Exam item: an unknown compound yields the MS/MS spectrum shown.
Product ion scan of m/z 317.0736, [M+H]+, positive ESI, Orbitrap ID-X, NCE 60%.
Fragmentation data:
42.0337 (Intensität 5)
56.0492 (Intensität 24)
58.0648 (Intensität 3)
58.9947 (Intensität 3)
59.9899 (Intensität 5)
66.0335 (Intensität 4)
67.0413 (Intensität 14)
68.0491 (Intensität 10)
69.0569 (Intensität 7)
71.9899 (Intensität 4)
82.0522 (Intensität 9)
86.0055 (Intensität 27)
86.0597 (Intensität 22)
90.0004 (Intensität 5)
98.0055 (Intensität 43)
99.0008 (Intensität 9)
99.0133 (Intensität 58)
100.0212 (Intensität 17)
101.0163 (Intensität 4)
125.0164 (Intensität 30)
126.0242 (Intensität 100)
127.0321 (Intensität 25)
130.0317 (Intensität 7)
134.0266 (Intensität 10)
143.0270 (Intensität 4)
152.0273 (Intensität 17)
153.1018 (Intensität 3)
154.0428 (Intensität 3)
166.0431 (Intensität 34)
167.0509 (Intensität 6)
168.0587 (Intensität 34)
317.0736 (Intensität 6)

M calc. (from [M+H]+): 317.0736 - 1.0073 = 316.0663 Da
Tolerance 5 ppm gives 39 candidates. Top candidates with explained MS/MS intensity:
C11H16N4O3S2 -0.2 ppm, 100%
C9H10F2N8OS -1.0 ppm, 99%
C12H9FN8S +2.6 ppm, 91%
Most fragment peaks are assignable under C11H16N4O3S2, so it is kept (-0.2 ppm, RDBE 6).
With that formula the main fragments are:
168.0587 C7H10N3S+, loss of C4H7NO3S
166.0431 C7H8N3S+, loss of C4H9NO3S
152.0273 C6H6N3S+, loss of C5H11NO3S
86.0597 C4H8NO+, loss of C7H9N3O2S2
86.0055 C3H4NS+, loss of C8H13N3O3S
67.0413 C4H5N+, loss of C7H12N3O3S2
56.0492 C3H6N+, loss of C8H11N3O3S2
Spectrum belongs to 4-({6-ETHYL-2-METHYLIMIDAZO[2,1-B][1,3,4]THIADIAZOL-5-YL}SULFONYL)MORPHOLINE (C11H16N4O3S2); structure given as CCc1nc2sc(C)nn2c1S(=O)(=O)N1CCOCC1.
